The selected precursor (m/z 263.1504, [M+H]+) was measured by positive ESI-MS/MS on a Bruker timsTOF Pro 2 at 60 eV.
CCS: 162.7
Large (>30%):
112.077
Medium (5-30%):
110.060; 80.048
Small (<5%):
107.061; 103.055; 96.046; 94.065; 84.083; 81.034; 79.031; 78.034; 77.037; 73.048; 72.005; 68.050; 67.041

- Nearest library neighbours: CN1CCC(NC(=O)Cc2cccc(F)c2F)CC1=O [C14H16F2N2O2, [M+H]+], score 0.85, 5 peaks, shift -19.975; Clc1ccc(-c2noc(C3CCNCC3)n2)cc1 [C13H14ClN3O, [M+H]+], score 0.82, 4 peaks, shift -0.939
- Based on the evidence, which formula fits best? C13H18N4O2
- Exercise: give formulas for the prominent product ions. 112.077 C6H10NO+, 110.060 C6H8NO+, 94.065 C6H8N+, 80.048 C5H6N+, 68.050 C4H6N+
- Predicted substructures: amide, lactam, pyrimidine
- Structure, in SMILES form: CCc1ncncc1C(=O)NC1CCN(C)C(=O)C1
